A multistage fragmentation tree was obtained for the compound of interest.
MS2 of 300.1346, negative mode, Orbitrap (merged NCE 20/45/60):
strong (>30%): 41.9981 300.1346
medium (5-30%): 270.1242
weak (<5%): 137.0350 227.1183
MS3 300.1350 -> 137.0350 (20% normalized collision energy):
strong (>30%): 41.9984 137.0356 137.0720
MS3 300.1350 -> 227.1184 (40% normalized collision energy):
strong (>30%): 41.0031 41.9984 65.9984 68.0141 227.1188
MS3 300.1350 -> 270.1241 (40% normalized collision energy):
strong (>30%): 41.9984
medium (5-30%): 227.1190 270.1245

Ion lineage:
C16H18N3O3- -(C10H13NO)-> C6H5N2O2-
C16H18N3O3- -(CH2O)-> C15H16N3O2-
What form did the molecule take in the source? [M-H]-
Formula: C16H19N3O3
Candidate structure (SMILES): O=c1cc(C2CCN(CC(O)c3ccccc3)C2)[nH]c(=O)[nH]1
